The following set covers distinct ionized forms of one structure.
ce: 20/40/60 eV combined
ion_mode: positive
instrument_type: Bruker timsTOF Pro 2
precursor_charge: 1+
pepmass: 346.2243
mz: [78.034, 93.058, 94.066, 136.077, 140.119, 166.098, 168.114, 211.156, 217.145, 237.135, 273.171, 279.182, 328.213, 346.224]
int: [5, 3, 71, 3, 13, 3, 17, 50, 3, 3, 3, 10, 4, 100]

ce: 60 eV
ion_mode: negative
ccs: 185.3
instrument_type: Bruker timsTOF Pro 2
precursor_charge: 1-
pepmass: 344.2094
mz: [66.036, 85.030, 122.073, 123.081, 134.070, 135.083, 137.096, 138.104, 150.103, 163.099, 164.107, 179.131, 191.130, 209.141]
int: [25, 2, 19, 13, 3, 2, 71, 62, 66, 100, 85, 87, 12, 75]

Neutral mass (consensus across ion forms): 345.2170 from 346.2243 as [M+H]+; 345.2167 from 344.2094 as [M-H]-
formula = C18H27N5O2
fragments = from the [M+H]+ precursor, 279.182 C14H23N4O2+, 211.156 C10H19N4O+, 168.114 C8H14N3O+, 140.119 C7H14N3+, 94.066 C6H8N+
name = 1-[2-(3-tert-butyl-1H-1,2,4-triazol-5-yl)morpholin-4-yl]-3-(1H-pyrrol-1-yl)butan-1-one
smiles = CC(CC(=O)N1CCOC(c2nc(C(C)(C)C)n[nH]2)C1)n1cccc1
